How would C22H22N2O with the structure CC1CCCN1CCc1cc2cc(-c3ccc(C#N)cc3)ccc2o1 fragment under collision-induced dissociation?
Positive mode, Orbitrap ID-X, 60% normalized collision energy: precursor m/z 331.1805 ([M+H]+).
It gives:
41.0387 2 C3H5+
44.0496 8 C2H6N+
55.0179 2
56.0496 2 C3H6N+
69.0699 19 C5H9+
98.0965 100 C6H12N+
203.0732 6 C15H9N+
246.0917 6 C17H12NO+
